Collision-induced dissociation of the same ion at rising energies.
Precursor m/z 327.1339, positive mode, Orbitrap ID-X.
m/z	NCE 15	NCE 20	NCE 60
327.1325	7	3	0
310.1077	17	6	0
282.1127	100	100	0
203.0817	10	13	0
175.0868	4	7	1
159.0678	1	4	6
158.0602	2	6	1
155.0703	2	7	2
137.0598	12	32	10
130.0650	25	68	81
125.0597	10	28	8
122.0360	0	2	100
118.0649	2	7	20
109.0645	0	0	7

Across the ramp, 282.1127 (C17H16NO3+) is the base peak at the low end and 122.0360 (C7H6O2+) at the high end.
Which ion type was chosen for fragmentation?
[M+H]+
Neutral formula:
C18H18N2O4
Proposed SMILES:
COc1ccccc1OCC(=O)N1c2ccccc2CC1C(N)=O
